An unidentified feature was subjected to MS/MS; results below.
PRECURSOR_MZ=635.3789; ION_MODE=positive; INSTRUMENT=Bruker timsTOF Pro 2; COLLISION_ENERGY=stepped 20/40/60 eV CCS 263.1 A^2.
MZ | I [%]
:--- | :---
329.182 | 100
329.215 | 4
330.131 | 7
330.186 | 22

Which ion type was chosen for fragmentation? [2M+Na]+
Deduce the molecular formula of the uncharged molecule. C17H26N2O3
Tentative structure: CC(C)COc1cccc(C(=O)N2CC(O)C(N(C)C)C2)c1
